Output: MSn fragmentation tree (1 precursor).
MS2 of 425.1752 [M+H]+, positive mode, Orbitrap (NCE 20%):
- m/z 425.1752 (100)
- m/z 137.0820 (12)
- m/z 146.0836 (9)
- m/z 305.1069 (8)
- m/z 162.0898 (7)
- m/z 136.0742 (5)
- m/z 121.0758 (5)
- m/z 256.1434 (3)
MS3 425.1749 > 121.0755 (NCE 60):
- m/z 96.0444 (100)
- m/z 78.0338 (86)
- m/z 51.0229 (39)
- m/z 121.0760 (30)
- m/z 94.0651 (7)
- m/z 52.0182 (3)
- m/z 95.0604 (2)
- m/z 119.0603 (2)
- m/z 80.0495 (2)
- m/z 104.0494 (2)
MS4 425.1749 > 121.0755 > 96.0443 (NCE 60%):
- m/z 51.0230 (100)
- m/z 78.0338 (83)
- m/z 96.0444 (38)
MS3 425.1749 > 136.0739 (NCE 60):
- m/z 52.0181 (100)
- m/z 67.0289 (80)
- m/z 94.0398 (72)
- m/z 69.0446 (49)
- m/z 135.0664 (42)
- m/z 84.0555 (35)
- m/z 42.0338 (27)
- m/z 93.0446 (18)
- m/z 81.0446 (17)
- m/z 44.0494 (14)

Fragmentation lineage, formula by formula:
C21H25N6O2S+ -(C14H16N4O2S)-> C7H9N2+
C21H25N6O2S+ -(C15H17N2O2S)-> C6H8N4+
Question: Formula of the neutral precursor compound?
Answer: C21H24N6O2S
Question: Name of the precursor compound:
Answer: 5-(4-ETHYLBENZENESULFONYL)-2-[4-(PYRIDIN-2-YL)PIPERAZIN-1-YL]PYRIMIDIN-4-AMINE
Question: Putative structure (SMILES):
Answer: CCc1ccc(S(=O)(=O)c2cnc(N3CCN(c4ccccn4)CC3)nc2N)cc1
